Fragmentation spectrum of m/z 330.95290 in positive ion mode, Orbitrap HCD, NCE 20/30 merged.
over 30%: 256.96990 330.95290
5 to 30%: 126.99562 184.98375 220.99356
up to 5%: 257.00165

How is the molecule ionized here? [M+H]+
Candidate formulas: C12H8Cl2N2OS2 (+0.3 ppm), C7H11Cl2F2O4PS (-1.4 ppm), C16H2ClF2O2P (+2.2 ppm), C7H3Cl2F3N6S (-3.9 ppm); 33 CHNOPSFCl formulas within 5 ppm
Give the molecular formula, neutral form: C12H8Cl2N2OS2
Which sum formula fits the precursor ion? C12H9Cl2N2OS2+
Which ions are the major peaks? 256.96990 C10H7Cl2N2S+; 220.99356 C10H6ClN2S+; 184.98375 C6H5N2OS2+; 126.99562 C4H3N2OS+
Ring/double-bond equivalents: 9
Proposed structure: O=C1CSC(c2ccc(Cl)cc2Cl)N1c1nccs1
